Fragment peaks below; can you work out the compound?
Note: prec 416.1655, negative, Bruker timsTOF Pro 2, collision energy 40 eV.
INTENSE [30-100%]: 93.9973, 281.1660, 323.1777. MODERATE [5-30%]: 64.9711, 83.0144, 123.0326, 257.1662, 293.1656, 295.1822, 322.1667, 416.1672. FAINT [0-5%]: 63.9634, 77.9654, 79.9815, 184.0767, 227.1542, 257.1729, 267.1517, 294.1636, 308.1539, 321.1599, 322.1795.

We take [M-H]-, so the intact neutral weighs 416.1655 + 1.0073 = 417.1728 Da.
126 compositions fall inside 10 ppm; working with C21H27N3O4S (+1.3 ppm; RDBE 10).
Assign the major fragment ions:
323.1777 C20H23N2O2-, loss of CH3NO2S
295.1822 C19H23N2O-, loss of C2H3NO3S
293.1656 C19H21N2O-, loss of C2H5NO3S
281.1660 C18H21N2O-, loss of C3H5NO3S
123.0326 C6H5NO2-, loss of C15H21N2O2S
93.9973 CH4NO2S-, loss of C20H22N2O2
64.9711 HO2S-, loss of C21H25N3O2
Each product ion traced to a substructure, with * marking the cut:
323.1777 *c1cc(C(=O)N2Cc3ccccc3C3(CCN(C)CC3)C2)c(C)o1
93.9973 *S(=O)(=O)NC
ID: CNS(=O)(=O)c1cc(C(=O)N2Cc3ccccc3C3(CCN(C)CC3)C2)c(C)o1  FORMULA: C21H27N3O4S
